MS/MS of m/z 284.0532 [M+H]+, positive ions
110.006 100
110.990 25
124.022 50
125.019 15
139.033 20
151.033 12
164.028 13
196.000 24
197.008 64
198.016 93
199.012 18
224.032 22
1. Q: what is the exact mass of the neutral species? 283.0449
2. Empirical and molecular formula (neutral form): C11H13N3O2S2
3. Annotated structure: COC(=O)C(C)Sc1nnc(-c2cccs2)n1C
4. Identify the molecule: methyl 2-{[4-methyl-5-(thiophen-2-yl)-4H-1,2,4-triazol-3-yl]sulfanyl}propanoate
5. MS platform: Bruker timsTOF Pro 2
6. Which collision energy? 40 eV
7. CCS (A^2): 159.0
